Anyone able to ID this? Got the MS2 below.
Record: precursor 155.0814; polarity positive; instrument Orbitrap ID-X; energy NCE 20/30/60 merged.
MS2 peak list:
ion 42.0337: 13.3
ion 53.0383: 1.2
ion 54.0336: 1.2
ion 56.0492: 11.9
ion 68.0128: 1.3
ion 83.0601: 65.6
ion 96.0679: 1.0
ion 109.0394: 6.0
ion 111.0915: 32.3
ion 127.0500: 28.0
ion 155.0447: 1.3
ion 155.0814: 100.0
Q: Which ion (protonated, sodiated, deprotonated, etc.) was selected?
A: [M+H]+
Q: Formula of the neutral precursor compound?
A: C7H10N2O2
Q: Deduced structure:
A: n1(CC)cc(C(=O)O)c(C)n1
